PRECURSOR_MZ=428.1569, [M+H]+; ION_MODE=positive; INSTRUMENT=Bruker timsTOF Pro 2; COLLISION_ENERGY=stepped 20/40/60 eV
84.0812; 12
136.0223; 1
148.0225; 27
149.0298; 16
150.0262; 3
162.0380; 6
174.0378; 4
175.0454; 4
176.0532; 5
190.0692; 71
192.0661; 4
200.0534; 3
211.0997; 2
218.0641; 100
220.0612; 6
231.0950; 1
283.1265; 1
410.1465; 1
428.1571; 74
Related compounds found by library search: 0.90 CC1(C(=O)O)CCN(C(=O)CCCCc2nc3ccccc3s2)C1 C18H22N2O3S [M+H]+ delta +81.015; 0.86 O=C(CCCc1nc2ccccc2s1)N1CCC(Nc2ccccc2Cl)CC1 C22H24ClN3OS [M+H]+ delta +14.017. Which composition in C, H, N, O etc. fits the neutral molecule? C23H26ClN3OS. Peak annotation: 218.0641 C12H12NOS+, 190.0692 C11H12NS+, 149.0298 C8H7NS+, 148.0225 C8H6NS+, 84.0812 C5H10N+. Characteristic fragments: 84.0812 = tetrahydropyridinium (piperidine type). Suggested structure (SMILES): O=C(CCCCc1nc2ccccc2s1)N1CCC(Nc2ccccc2Cl)CC1.
